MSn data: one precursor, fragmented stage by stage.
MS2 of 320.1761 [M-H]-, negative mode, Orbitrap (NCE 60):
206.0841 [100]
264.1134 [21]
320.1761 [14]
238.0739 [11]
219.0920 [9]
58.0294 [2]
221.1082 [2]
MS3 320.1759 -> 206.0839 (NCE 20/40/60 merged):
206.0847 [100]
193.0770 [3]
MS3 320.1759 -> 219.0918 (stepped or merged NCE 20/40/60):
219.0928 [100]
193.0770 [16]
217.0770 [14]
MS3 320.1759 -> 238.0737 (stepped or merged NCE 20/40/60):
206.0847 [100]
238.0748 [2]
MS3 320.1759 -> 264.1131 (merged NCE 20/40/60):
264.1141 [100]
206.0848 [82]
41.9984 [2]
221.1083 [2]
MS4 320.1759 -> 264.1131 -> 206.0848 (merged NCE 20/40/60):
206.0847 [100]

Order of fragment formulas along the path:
C20H22N3O- -(C6H12NO)-> C14H10N2-
C20H22N3O- -(C5H11NO)-> C15H11N2-
C20H22N3O- -(C4H8)-> C16H14N3O- -(C2H4NO)-> C14H10N2-
Q: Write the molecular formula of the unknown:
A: C20H23N3O
Q: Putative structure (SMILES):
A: CC(C)(C)NC(=O)CCc1ccc2nc(-c3ccccc3)[nH]c2c1
